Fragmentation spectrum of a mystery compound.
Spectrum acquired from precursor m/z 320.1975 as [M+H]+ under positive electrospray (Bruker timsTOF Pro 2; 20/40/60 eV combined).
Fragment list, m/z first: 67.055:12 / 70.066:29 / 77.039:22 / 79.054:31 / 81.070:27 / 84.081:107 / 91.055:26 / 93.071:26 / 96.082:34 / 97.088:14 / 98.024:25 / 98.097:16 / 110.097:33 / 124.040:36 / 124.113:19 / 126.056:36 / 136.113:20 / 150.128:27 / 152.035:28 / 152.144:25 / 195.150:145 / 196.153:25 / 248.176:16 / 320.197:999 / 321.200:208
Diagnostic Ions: 84.081 = tetrahydropyridinium (piperidine type)
Formula: C17H25N3O3
Rdbe: 7
Groups: amide, secondary amine, piperidine
Smiles: O=C(c1noc2c1COCC2)N1CCCC(C2CCCCN2)C1
